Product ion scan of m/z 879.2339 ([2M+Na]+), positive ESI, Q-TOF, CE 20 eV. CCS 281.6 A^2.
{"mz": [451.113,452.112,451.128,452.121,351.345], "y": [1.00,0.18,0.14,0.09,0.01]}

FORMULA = C22H16N6O4
